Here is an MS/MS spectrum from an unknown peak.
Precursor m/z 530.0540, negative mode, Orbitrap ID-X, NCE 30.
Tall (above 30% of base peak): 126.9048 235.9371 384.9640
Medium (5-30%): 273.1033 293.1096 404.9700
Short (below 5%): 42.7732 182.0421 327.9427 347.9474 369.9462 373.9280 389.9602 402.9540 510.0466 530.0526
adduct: [M-H]-
formula: C21H21F3IN3O2
smiles: O=C(c1ccc(F)c(F)c1Nc1ccc(I)cc1F)N1CC(O)(C2CCCCN2)C1
name: Cobimetinib
